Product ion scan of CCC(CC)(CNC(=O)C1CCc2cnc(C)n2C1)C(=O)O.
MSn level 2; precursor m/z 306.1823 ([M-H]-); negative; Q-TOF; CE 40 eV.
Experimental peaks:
Mass	int [%]	Ion
94.054	12	C5H6N2-
107.062	15	C6H7N2-
115.076	2	C6H11O2-
135.092	100	C8H11N2-
144.102	8	C7H14NO2-
148.087	11	C8H10N3-
160.088	5	C9H10N3-
178.099	100	C9H12N3O-
Ion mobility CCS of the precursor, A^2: 179.1
